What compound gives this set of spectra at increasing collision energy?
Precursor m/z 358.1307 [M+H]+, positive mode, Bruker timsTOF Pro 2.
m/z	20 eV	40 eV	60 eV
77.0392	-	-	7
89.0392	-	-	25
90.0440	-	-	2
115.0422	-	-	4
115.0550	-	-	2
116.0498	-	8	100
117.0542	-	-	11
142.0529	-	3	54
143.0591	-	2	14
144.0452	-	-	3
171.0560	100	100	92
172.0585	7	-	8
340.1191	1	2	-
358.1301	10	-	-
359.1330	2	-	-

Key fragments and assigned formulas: 171.0560 C10H7N2O+; 142.0529 C9H6N2+
Based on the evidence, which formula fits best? C20H15N5O2
Which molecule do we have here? 1-phenyl-N-[4-(pyrimidin-2-yloxy)phenyl]-1H-pyrazole-3-carboxamide
Give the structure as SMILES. n1cccnc1Oc1ccc(NC(=O)c2ccn(-c3ccccc3)n2)cc1
